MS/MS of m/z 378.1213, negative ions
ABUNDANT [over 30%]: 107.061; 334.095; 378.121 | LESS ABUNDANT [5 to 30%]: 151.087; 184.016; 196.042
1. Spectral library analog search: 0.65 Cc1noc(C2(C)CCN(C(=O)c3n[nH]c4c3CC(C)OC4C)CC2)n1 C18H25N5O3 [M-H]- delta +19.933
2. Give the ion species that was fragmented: [M-H]-
3. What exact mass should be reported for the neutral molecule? 379.1299
4. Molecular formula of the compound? C18H22ClN3O4
5. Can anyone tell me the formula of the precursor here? C18H21ClN3O4-
6. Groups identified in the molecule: amide, methoxy, benzene ring, pyrazole, aryl chloride
7. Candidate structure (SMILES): COc1cc(CNC(=O)c2n[nH]c3c2CC(C)OC3C)cc(Cl)c1OC
8. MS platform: Orbitrap ID-X
9. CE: NCE 30%
